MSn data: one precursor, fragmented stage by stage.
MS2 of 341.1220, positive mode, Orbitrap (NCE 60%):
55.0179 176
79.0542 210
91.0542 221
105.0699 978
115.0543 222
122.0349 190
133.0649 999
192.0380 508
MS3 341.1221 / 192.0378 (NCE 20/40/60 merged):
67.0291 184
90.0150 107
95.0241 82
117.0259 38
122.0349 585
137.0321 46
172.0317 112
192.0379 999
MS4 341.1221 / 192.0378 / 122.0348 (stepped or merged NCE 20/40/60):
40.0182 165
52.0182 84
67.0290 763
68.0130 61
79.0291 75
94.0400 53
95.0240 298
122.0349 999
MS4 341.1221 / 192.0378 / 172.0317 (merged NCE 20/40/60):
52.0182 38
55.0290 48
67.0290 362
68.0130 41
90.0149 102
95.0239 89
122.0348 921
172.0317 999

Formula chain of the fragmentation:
C15H16F3N4O2+, minus C9H11NO gives C6H5F3N3O+, minus CHF3 gives C5H4N3O+
C15H16F3N4O2+, minus C9H11NO gives C6H5F3N3O+, minus FH gives C6H4F2N3O+
1. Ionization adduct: [M+H]+
2. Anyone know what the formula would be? C15H15F3N4O2
3. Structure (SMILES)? O=C(Nc1cnn(CC(F)(F)F)c1)NC1c2ccccc2CC1O
